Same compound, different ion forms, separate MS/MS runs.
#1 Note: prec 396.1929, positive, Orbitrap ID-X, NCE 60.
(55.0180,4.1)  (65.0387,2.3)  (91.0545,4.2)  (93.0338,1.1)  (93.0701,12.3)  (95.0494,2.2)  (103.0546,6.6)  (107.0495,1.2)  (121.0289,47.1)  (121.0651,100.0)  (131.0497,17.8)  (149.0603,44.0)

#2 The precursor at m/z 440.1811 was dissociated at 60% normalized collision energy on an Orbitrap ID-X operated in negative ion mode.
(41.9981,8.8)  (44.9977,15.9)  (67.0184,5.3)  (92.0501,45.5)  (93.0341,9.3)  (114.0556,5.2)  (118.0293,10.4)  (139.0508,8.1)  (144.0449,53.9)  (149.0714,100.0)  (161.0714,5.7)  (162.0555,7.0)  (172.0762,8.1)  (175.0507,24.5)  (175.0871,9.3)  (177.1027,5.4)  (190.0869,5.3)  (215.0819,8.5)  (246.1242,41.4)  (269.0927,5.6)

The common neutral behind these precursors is 395.1856 from 396.1929 as [M+H]+, 395.1829 from 440.1811 as [M+HCOO]-.
1. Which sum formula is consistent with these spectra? C22H25N3O4
2. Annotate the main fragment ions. from the [M+HCOO]- precursor, 246.1242 C13H16N3O2-; 175.0507 C9H7N2O2-; 149.0714 C8H9N2O-; 144.0449 C9H6NO-; 92.0501 C6H6N-
3. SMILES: CCOc1ccccc1C(=O)N1CCCC1C(=O)Nc1cccc(C(=O)NC)c1
